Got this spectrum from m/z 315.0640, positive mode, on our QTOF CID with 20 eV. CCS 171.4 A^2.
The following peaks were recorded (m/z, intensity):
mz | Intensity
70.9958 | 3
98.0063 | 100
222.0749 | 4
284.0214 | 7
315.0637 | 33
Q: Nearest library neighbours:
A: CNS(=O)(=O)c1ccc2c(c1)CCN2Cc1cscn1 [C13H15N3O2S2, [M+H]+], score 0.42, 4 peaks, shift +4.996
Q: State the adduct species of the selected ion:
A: [M+H]+
Q: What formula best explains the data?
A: C13H15FN2O2S2
Q: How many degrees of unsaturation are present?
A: 7
Q: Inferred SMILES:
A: Cc1cc(S(=O)(=O)N(C)Cc2cscn2)cc(C)c1F
